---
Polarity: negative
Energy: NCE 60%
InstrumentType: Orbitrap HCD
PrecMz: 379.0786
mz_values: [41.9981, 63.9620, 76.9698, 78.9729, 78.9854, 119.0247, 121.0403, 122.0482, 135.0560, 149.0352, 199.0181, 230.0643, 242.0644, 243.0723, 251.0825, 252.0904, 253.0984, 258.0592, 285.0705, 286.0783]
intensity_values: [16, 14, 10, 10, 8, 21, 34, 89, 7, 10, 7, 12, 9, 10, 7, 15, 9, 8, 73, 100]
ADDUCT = [M-H]-
PRECURSOR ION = C17H19N2O4S2-
FRAGMENTS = 286.0783 C15H14N2O2S-; 285.0705 C15H13N2O2S-; 41.9981 CNO-
FORMULA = C17H20N2O4S2
SMILES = COc1ccc(NC(=O)c2csc3c2CCCC3)cc1NS(C)(=O)=O
